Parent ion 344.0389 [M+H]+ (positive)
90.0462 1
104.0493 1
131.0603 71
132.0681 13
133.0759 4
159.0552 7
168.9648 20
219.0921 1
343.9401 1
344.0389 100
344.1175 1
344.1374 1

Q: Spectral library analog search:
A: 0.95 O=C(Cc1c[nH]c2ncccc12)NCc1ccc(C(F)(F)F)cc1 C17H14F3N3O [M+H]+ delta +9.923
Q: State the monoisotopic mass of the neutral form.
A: 343.0320
Q: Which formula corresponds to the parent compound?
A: C16H14BrN3O
Q: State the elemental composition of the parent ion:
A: C16H15BrN3O+
Q: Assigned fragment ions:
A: 168.9648 C7H6Br+, 132.0681 C8H8N2+, 131.0603 C8H7N2+
Q: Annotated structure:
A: C(C(=O)NCc1cccc(Br)c1)c1c[nH]c2ncccc12
Q: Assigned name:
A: N-[(3-BROMOPHENYL)METHYL]-2-{1H-PYRROLO[2,3-B]PYRIDIN-3-YL}ACETAMIDE
Q: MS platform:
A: Orbitrap ID-X
Q: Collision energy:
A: stepped or merged NCE 20/60
